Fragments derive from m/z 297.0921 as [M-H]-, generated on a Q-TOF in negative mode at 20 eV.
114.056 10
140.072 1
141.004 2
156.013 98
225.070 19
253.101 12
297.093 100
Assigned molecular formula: C13H18N2O4S. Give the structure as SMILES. O=C(O)C1CCCN1CCNS(=O)(=O)c1ccccc1.
